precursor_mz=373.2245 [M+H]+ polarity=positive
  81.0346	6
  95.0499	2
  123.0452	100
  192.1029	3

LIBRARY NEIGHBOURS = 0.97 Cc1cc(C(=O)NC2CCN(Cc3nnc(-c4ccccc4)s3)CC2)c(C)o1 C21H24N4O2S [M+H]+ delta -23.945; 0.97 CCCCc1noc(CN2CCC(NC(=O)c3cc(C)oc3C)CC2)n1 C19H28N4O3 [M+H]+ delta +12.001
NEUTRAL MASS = 372.2161
FORMULA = C20H28N4O3
GROUPS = amide; tertiary amine; piperidine; furan
NAME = N-{1-[(3-cyclopentyl-1,2,4-oxadiazol-5-yl)methyl]piperidin-4-yl}-2,5-dimethylfuran-3-carboxamide
SMILES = Cc1cc(C(=O)NC2CCN(Cc3nc(C4CCCC4)no3)CC2)c(C)o1
INSTRUMENT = Bruker timsTOF Pro 2
COLLISION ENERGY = 60 eV
CCS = 198.5
